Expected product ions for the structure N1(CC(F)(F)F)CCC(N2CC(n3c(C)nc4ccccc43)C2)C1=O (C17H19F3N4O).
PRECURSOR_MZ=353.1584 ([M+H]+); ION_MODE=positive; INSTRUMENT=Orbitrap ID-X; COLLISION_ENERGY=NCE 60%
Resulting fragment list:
221.090(9) = C9H12F3N2O+; 193.095(42) = C8H12F3N2+; 166.047(46) = C6H7F3NO+; 164.032(27) = C6H5F3NO+; 162.052(12) = C7H7F3N+; 159.091(7) = C10H11N2+; 152.068(37) = C6H9F3N+; 146.041(27) = C6H6F2NO+; 138.052(18) = C5H7F3N+; 112.037(24) = C3H5F3N+; 110.021(23) = C3H3F3N+; 96.044(9) = C5H6NO+; 94.065(43) = C6H8N+; 84.081(84) = C5H10N+; 82.065(100) = C5H8N+; 80.049(14) = C5H6N+; 68.049(8) = C4H6N+; 56.049(14) = C3H6N+; 54.034(11) = C3H4N+; 42.034(19) = C2H4N+
